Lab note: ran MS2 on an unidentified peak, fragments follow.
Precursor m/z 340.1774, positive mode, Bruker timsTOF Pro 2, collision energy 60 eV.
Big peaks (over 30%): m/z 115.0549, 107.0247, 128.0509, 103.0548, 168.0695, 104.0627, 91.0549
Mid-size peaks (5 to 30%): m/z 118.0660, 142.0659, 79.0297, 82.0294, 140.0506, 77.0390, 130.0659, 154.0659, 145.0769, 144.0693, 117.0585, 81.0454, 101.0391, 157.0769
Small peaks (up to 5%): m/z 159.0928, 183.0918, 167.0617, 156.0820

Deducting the [M+H]+ adduct from the precursor gives 340.1774 - 1.0073 = 339.1701 Da.
10 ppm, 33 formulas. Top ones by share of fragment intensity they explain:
C15H22FN5O3 -1.6 ppm, 94%
C18H21N5O2 +1.8 ppm, 100%
C16H26N3O3P -3.1 ppm, 94%
Top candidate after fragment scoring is C18H21N5O2 at +1.8 ppm with RDBE 11.
Peak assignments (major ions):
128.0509 C9H6N+, loss of C9H16N4O2
115.0549 C9H7+, loss of C9H15N5O2
104.0627 C8H8+, loss of C10H14N5O2
103.0548 C8H7+, loss of C10H15N5O2
91.0549 C7H7+, loss of C11H15N5O2; benzyl/tropylium
Fragmentation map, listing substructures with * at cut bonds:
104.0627 *CC(*)c1ccccc1
103.0548 *CC(*)c1ccccc1
91.0549 *C(*)c1ccccc1
All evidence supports C18H21N5O2 with the connectivity Cc1noc2ncnc(NCC(c3ccccc3)N3CCOCC3)c12.
